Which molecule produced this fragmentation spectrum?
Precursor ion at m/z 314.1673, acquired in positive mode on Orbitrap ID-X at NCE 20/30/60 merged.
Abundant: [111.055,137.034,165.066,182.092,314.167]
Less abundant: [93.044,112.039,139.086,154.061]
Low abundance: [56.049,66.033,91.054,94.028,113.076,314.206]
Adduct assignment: [M+H]+
Monoisotopic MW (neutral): 313.1602
Ion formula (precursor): C15H22F2N3O2+
Assigned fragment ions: 182.092 C8H12N3O2+; 137.034 C6H5N2O2+; 111.055 C5H7N2O+
m/z 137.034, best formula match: C6H5N2O2+
Which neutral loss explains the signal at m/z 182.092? C7H10F2
Anyone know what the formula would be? C15H21F2N3O2
IHD? 6
Q: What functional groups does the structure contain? urea, pyridine
Putative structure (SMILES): C1CC(F)(F)CCC1(C)NC(=O)Nc1cccc(OCC)n1
